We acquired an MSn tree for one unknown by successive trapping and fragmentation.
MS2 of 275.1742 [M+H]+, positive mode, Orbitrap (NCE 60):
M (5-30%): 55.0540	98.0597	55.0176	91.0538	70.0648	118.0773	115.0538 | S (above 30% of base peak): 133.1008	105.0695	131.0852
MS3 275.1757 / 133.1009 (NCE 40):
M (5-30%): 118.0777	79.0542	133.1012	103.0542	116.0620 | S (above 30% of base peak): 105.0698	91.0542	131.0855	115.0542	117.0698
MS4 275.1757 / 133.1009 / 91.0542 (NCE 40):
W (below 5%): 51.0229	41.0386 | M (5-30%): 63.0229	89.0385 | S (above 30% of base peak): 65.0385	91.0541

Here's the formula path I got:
C16H23N2O2+, minus C6H10N2O2 gives C10H13+, minus C3H6 gives C7H7+
FORMULA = C16H22N2O2
SMILES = Cc1cccc(C)c1CCNC(=O)C1CCNC(=O)C1
